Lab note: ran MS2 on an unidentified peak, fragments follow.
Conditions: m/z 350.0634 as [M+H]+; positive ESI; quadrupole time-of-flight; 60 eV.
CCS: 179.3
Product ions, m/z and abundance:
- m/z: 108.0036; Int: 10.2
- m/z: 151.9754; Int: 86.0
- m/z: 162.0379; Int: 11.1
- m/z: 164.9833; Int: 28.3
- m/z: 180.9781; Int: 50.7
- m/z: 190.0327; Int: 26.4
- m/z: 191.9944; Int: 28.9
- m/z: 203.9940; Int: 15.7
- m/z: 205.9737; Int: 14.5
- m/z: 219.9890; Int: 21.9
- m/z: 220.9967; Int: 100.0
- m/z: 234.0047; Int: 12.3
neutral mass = 349.0555
precursor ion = C15H16N3O3S2+
fragments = 220.9967 C10H7NOS2+; 219.9890 C10H6NOS2+; 191.9944 C9H6NS2+
formula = C15H15N3O3S2
rdbe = 10
groups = amide; benzene ring; thiophene; thiazole
smiles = Cc1nc2c(cc(OCC(=O)NC(C)C(N)=O)c3ccsc32)s1
